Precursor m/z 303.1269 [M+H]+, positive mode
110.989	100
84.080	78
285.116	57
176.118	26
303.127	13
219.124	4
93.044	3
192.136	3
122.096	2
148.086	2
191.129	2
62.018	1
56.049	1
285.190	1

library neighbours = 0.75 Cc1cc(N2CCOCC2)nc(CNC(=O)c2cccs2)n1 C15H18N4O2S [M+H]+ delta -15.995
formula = C15H18N4OS
fragments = 285.116 C15H17N4S+, 110.989 C5H3OS+, 84.080 C5H10N+
diagnostic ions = 84.080 = tetrahydropyridinium (piperidine type)
rdbe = 9
smiles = O=C(NCc1nccc(N2CCCCC2)n1)c1cccs1
instrument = Orbitrap ID-X
collision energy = 45% (normalized)
